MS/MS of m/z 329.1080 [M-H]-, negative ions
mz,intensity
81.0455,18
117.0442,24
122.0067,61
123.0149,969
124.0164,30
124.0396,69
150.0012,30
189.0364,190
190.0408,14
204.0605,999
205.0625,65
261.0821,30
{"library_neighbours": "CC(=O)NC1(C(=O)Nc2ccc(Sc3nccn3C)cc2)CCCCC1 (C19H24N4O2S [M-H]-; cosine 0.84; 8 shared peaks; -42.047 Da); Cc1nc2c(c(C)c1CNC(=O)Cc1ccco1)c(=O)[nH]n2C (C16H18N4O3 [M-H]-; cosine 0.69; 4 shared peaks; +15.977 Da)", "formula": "C16H18N4O2S", "smiles": "Cn1ccnc1Sc1ccc(NC(=O)CNC(=O)C2CC2)cc1", "name": "2-(cyclopropylformamido)-N-{4-[(1-methyl-1H-imidazol-2-yl)sulfanyl]phenyl}acetamide", "instrument": "Bruker timsTOF Pro 2", "collision_energy": "40 eV", "ccs": "188.6"}
